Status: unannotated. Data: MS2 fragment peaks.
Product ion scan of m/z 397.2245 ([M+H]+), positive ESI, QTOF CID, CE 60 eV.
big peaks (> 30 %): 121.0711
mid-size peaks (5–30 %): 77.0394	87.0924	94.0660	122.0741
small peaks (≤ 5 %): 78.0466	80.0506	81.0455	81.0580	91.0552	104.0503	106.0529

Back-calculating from [M+H]+, 397.2245 - 1.0073 yields a neutral mass of 396.2172 Da.
Within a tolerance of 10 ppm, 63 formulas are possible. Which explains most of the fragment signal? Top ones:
C19H29FN4O4 -0.2 ppm, 100%
C15H28N10OS +1.0 ppm, 100%
C22H28N4O3 +2.7 ppm, 100%
Candidate C22H28N4O3 preferred (+2.7 ppm, RDBE 11); candidates such as C19H29FN4O4 achieve the same coverage only with more heteroatom kinds.
Annotated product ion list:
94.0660 C6H8N+, loss of C16H21N3O3
87.0924 C4H11N2+, loss of C18H18N2O3
77.0394 C6H5+, loss of C16H24N4O3; phenyl
Fragment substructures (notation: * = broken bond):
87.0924 *N1CCN(*)CC1
77.0394 *c1ccc(*)cc1
Answer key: 3-(4-methoxyphenyl)-1-[4-(4,5,6,7-tetrahydro-1H-indazole-5-carbonyl)piperazin-1-yl]propan-1-one (C22H28N4O3); SMILES COc1ccc(CCC(=O)N2CCN(C(=O)C3CCc4[nH]ncc4C3)CC2)cc1
